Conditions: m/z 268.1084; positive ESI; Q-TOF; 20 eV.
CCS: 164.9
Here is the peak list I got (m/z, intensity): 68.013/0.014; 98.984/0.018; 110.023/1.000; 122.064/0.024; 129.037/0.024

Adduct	[M+H]+
Candidate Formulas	C15H13N3O2 (+1.3 ppm), C12H14FN3O3 (-3.0 ppm), C7H17N5O4S (+3.7 ppm); 20 CHNOPSFCl formulas within 10 ppm
Formula	C15H13N3O2
Fragments	110.023 C5H4NO2+
Smiles	Cc1ocnc1C(=O)N(c1ccc(C#N)cc1)C1CC1
